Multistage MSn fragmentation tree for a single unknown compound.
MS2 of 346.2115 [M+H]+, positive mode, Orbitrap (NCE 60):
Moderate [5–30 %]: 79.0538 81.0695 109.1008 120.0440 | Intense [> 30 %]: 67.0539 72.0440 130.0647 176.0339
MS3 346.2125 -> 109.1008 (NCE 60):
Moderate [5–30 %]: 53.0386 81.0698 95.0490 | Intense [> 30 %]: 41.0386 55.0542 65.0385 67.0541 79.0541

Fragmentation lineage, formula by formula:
C19H28N3O3+ -(C11H15N3O3)-> C8H13+
1. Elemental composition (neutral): C19H27N3O3
2. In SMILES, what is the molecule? COc1ccc(C(=O)N(C)C)cc1NC(=O)N1CCCC1C1CCC1
